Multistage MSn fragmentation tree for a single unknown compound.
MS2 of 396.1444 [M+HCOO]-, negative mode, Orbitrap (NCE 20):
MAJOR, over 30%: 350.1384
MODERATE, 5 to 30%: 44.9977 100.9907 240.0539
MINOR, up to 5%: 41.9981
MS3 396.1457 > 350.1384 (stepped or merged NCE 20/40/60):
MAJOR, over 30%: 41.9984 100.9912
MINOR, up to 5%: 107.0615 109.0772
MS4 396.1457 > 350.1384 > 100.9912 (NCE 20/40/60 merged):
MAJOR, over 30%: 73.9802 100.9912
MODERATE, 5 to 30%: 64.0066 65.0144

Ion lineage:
C17H23ClN5O4- -(CH2O2)-> C16H21ClN5O2- -(C13H19N3O2)-> C3H2ClN2-
- Assigned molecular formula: C16H22ClN5O2
- Which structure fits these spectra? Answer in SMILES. C(C1CC(O)C(NC(=O)Cc2cc(C)nn2C)C1)n1cc(Cl)cn1
